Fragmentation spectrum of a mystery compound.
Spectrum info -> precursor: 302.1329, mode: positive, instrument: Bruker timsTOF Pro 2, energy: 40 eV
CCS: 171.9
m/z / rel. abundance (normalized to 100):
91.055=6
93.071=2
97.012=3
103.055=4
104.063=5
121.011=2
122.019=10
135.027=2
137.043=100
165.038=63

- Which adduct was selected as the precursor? [M+H]+
- Anyone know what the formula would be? C16H19N3OS
- Which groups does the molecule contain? amide; thioether; benzene ring; pyrazole
- Candidate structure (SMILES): CSc1ccc(C)c(C(=O)Nc2[nH]nc(C3CC3)c2C)c1
